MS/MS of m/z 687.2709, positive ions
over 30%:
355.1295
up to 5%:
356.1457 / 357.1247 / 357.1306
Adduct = [2M+Na]+
Formula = C17H21ClN4O
Rdbe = 9
Instrument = Bruker timsTOF Pro 2
Collision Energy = 40 eV
Ccs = 250.0
